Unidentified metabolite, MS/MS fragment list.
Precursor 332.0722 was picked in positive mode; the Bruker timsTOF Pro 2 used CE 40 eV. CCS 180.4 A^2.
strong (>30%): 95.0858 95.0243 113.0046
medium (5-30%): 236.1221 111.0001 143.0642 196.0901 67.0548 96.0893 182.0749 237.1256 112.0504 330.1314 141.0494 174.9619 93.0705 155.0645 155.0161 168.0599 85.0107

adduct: [M+H]+
formula: C14H18ClNO4S
groups: carboxylic acid; sulfonamide; benzene ring; aryl chloride
smiles: O=C(O)C1CCC(CNS(=O)(=O)c2ccc(Cl)cc2)CC1
